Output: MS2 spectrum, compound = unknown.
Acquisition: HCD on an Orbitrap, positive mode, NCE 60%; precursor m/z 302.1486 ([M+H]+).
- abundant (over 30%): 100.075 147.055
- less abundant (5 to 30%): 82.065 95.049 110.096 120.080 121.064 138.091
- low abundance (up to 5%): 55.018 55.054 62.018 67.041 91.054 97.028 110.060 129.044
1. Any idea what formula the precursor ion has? C16H20N3O3+
2. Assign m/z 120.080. C8H10N+
3. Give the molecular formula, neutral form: C16H19N3O3
4. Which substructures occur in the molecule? ketone, alcohol, secondary amine, benzene ring, piperidine, pyrimidine
5. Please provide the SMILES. O=C(CC1NCCCC1O)Cn1cnc2ccccc2c1=O
6. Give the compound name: Febrifugine
7. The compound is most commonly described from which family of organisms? Hydrangeaceae
